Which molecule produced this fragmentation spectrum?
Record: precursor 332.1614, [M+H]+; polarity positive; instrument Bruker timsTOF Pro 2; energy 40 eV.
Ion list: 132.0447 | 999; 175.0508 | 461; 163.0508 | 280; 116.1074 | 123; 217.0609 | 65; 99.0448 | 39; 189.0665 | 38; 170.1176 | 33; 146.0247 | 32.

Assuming [M+H]+, what neutral mass results? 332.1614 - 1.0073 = 331.1541 Da.
44 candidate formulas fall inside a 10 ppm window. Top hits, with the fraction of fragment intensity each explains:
C10H21N9O2S +0.7 ppm, 73%
C17H21N3O4 +2.8 ppm, 100%
C11H22N7O3P +5.9 ppm, 74%
C10H18FN9O3 +7.4 ppm, 74%
The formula C17H21N3O4 best accounts for the observed fragments, at +2.8 ppm and RDBE 9.
Candidate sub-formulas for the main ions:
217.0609 C11H9N2O3+, loss of C6H13NO
189.0665 C10H9N2O2+, loss of C7H13NO2
175.0508 C9H7N2O2+, loss of C8H15NO2
170.1176 C9H16NO2+, loss of C8H6N2O2
163.0508 C8H7N2O2+, loss of C9H15NO2
116.1074 C6H14NO+, loss of C11H8N2O3
99.0448 C5H7O2+, loss of C12H15N3O2
Each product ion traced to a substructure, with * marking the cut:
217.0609 *C(=O)CCn1c(=O)[nH]c(=O)c2ccccc21
189.0665 *CCn1c(=O)[nH]c(=O)c2ccccc21
175.0508 *Cn1c(=O)[nH]c(=O)c2ccccc21
170.1176 *CCC(=O)N1CCOC(CC)C1
Top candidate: 1-[3-(2-ethylmorpholin-4-yl)-3-oxopropyl]-1,2,3,4-tetrahydroquinazoline-2,4-dione, C17H21N3O4, SMILES CCC1CN(C(=O)CCn2c(=O)[nH]c(=O)c3ccccc32)CCO1
